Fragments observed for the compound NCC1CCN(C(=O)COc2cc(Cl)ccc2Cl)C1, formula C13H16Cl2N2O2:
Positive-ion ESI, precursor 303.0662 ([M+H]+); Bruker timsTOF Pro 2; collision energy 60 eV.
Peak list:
<mz_array>68.0501 70.0656 82.0661 84.0814 108.9843 111.0003 112.0772 144.9611 172.9664 174.9719</mz_array>
<intensity_array>27.1 6.5 100.0 7.9 40.7 41.0 24.9 43.9 10.9 4.4</intensity_array>
<assignment>"C4H6N+" "C4H8N+" "C5H8N+" "C5H10N+" "C6H2Cl+" "C6H4Cl+" "C6H10NO+" "C6H3Cl2+" "" "C7H5Cl2O+"</assignment>
Collision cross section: 165.2
